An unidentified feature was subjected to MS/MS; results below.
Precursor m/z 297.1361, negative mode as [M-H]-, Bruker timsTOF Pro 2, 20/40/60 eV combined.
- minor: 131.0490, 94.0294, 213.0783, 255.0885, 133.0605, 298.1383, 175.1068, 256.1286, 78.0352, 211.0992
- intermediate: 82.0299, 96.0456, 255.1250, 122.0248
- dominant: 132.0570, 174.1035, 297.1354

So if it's [M-H]-, the molecule itself is 297.1361 + 1.0073 = 298.1434 Da.
formula_candidates=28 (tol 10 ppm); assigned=C16H18N4O2; error=+1.3 ppm; rdbe=10
Candidate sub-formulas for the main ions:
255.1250 C14H15N4O-, loss of C2H2O
255.0885 C13H11N4O2-, loss of propene (C3H6)
213.0783 C11H9N4O-, loss of C5H8O
174.1035 C10H12N3-, loss of C6H5NO2
132.0570 C7H6N3-, loss of C9H11NO2
122.0248 C6H4NO2-, loss of C10H13N3
96.0456 C5H6NO-, loss of C11H11N3O
94.0294 C5H4NO-, loss of C11H13N3O
82.0299 C4H4NO-, loss of C12H13N3O
Confirmed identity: 2-(5-methyl-1,2-oxazol-3-yl)-N-[1-(propan-2-yl)-1H-1,3-benzodiazol-2-yl]acetamide, C16H18N4O2, Cc1cc(CC(=O)Nc2nc3ccccc3n2C(C)C)no1
